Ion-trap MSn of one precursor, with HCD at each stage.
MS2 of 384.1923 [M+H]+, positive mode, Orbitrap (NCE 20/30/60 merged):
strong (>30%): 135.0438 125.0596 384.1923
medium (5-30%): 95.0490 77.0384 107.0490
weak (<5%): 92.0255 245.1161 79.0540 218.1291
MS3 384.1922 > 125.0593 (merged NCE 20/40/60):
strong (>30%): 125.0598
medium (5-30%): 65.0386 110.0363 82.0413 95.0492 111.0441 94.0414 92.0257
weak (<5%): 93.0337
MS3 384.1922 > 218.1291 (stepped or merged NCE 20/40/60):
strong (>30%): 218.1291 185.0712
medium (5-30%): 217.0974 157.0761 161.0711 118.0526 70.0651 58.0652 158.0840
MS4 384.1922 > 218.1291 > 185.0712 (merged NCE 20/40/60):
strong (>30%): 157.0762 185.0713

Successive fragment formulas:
C21H26N3O4+ -(C9H10O3)-> C12H16N3O+ -(CH7N)-> C11H9N2O+
- Deduce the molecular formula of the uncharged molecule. C21H25N3O4
- Enter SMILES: COC(=O)c1ccc(N2CCN(C)CC2)c(NC(=O)c2cccc(OC)c2)c1
